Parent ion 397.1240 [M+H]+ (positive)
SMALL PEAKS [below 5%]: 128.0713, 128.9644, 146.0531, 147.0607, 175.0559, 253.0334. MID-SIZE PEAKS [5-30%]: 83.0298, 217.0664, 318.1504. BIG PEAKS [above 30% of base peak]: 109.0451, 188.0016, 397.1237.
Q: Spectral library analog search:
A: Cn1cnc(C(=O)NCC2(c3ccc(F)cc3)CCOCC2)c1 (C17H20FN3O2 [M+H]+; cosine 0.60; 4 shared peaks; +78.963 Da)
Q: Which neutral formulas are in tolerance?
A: C14H17F5N6S (+2.9 ppm), C18H21FN2O5S (+3.0 ppm), C14H26ClN4O3PS (+3.9 ppm), C17H24Cl2F2N2O2 (-4.0 ppm), C18H22ClFN4OS (-5.0 ppm); 175 CHNOPSFCl formulas within 10 ppm
Q: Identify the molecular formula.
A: C18H21FN2O5S
Q: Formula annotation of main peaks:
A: 318.1504 C18H21FNO3+; 217.0664 C13H10FO2+; 188.0016 C6H6NO4S+; 175.0559 C11H8FO+; 109.0451 C7H6F+
Q: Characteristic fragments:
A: 109.0451 = fluorobenzyl
Q: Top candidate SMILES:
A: Cc1oc(S(N)(=O)=O)cc1C(=O)N(Cc1cccc(F)c1)CC1CCCO1
Q: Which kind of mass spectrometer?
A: Bruker timsTOF Pro 2
Q: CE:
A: 20/40/60 eV combined
Q: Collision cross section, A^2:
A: 195.1
